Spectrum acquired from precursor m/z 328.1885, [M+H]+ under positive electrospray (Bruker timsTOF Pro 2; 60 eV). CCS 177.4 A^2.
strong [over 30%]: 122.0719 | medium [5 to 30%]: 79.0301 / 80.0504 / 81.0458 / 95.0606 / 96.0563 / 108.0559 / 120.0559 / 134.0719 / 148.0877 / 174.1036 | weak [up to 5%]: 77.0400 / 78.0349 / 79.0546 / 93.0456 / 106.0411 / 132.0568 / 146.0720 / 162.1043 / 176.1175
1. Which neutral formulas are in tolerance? C14H30ClNO5 (-0.1 ppm), C13H30NO6P (+0.5 ppm), C16H21N7O (+1.4 ppm), C14H31FNO2PS (+4.6 ppm), C11H27FN5O3P (-7.1 ppm); 31 CHNOPSFCl formulas within 10 ppm
2. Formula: C16H21N7O
3. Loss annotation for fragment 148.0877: C8H12N4O
4. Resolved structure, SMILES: CNC(=O)c1ccc(NCC2CCCN(c3ncccn3)C2)nn1
